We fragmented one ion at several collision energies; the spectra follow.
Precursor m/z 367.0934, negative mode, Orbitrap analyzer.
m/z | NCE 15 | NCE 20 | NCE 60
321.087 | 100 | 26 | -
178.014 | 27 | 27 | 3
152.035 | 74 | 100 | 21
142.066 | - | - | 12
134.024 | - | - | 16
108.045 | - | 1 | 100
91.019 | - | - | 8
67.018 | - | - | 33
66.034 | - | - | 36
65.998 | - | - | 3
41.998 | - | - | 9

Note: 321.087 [C18H13N2O4-] is the top peak at low CE, replaced by 108.045 [C6H6NO-] once the energy is high.
ADDUCT	[M+HCOO]-
FORMULA	C18H14N2O4
SMILES	O=C(Nc1cc(O)cc(C(=O)O)c1)Nc1ccc2ccccc2c1
NAME	FzM1.8
